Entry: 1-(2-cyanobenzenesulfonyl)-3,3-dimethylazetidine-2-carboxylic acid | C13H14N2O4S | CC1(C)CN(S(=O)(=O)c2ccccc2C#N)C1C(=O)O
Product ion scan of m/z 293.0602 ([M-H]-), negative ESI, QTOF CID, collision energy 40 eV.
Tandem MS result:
    {99.045, 100}
    {102.035, 17}
    {117.046, 6}
Collision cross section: 163.6
